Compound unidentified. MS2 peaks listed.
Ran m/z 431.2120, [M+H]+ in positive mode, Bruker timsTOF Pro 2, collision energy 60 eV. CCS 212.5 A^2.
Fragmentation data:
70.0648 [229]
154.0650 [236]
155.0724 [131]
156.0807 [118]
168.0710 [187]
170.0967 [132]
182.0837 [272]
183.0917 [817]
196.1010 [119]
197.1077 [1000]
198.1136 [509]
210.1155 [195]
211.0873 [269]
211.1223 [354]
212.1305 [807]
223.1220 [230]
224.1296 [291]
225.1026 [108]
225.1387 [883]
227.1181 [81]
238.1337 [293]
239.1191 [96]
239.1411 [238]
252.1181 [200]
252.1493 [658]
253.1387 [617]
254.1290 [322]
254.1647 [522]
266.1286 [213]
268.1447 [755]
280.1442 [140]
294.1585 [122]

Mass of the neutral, [M+H]+ basis: 431.2120 - 1.0073 = 430.2047 Da
129 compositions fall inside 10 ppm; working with C22H30N4O3S (+2.0 ppm; RDBE 10).
Annotated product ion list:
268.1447 C16H18N3O+, loss of C6H13NO2S
254.1647 C16H20N3+, loss of C6H11NO3S
254.1290 C15H16N3O+, loss of C7H15NO2S
252.1493 C16H18N3+, loss of C6H13NO3S
225.1387 C15H17N2+, loss of C7H14N2O3S
197.1077 C13H13N2+, loss of C9H18N2O3S
183.0917 C12H11N2+, loss of C10H20N2O3S
Each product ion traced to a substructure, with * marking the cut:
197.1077 *c1cncc(-c2ccc(N(C)C)cc2)c1
This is N-(1-{5-[4-(dimethylamino)phenyl]pyridine-3-carbonyl}piperidin-4-yl)-N-methylethane-1-sulfonamide (C22H30N4O3S): CCS(=O)(=O)N(C)C1CCN(C(=O)c2cncc(-c3ccc(N(C)C)cc3)c2)CC1
